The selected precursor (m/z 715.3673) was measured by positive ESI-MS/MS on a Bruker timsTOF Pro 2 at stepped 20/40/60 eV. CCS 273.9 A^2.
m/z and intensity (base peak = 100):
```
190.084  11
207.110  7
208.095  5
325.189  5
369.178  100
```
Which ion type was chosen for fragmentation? [2M+Na]+. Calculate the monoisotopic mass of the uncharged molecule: 346.1893. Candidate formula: C19H26N2O4. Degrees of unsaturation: 8. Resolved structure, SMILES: Cc1cc(C)cc(C(NC(=O)CN2CCCCCCC2=O)C(=O)O)c1.
